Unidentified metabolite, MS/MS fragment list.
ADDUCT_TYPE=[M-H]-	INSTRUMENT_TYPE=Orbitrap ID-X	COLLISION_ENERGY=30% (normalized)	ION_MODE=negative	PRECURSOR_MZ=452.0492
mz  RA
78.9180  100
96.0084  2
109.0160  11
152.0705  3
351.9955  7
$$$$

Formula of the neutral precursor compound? C23H20BrNO4
Annotation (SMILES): CC(C)C(C(=O)O)N1C(=O)C2C3c4ccccc4C(Br)(c4ccccc43)C2C1=O
